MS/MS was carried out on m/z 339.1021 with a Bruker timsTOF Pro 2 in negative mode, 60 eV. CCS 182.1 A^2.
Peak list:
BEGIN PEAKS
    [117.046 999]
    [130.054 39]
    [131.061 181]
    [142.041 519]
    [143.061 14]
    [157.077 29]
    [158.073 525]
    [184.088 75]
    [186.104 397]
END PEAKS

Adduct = [M-H]-
Formula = C18H17ClN4O
Smiles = O=C(Nc1cccc(Cl)c1)N1CCCC1c1nc2ccccc2[nH]1
